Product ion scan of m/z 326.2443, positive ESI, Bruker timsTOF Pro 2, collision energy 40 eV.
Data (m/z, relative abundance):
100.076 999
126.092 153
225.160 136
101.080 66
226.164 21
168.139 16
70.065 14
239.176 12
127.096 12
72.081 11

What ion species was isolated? [M+H]+
What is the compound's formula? C17H31N3O3
SMILES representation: COC1CCN(C2CCCC2N(C)C(=O)CN2CCOCC2)C1
